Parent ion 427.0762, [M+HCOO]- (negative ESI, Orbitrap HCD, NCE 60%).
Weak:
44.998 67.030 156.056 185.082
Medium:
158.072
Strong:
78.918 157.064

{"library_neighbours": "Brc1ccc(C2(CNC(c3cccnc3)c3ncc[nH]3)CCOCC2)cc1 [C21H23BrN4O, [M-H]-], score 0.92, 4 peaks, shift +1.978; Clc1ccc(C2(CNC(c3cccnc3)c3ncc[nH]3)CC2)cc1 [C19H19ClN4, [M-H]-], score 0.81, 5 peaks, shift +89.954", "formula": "C19H19BrN4", "diagnostic_ions": "78.918 = bromide", "smiles": "Brc1cccc(C2(CNC(c3cccnc3)c3ncc[nH]3)CC2)c1"}
